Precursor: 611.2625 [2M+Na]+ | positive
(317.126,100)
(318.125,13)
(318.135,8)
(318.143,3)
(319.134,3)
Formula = C18H18N2O2
Fragments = 317.126 C18H18N2NaO2+
Instrument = Bruker timsTOF Pro 2
Collision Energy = 20/40/60 eV combined
Ccs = 243.9
